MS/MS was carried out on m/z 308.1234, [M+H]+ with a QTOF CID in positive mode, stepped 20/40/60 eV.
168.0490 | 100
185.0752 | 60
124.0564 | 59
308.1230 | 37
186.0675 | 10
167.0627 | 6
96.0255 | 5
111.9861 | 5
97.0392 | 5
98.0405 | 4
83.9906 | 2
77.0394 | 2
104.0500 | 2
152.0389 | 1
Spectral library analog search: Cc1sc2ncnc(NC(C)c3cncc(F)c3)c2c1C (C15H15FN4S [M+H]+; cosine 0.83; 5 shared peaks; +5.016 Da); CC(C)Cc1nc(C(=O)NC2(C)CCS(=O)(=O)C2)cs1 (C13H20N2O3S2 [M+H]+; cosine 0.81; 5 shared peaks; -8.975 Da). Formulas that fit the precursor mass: C9H18ClN7O3 (+0.5 ppm), C9H17F4N3O4 (+2.0 ppm), C15H18FN3OS (+2.2 ppm), C9H21Cl2F2N5 (+6.2 ppm), C16H19FNO2P (+7.7 ppm); 37 CHNOPSFCl formulas within 10 ppm. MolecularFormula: C15H18FN3OS. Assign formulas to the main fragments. 185.0752 C8H13N2OS+, 168.0490 C8H10NOS+, 124.0564 C7H7FN+. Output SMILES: CC(NC(=O)c1csc(C(C)(C)C)n1)c1cncc(F)c1. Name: 2-tert-butyl-N-[1-(5-fluoropyridin-3-yl)ethyl]-1,3-thiazole-4-carboxamide.
